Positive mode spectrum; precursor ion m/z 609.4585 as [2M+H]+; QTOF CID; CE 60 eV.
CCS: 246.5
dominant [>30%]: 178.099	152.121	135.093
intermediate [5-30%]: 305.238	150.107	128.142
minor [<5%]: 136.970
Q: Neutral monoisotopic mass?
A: 304.2263
Q: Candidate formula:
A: C17H28N4O
Q: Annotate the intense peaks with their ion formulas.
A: 178.099 C9H12N3O+, 152.121 C8H14N3+, 135.093 C8H11N2+
Q: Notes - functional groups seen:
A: urea, piperidine, pyrazole
Q: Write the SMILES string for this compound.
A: CC1CCCCC1CNC(=O)N1CCC(c2ccn[nH]2)CC1
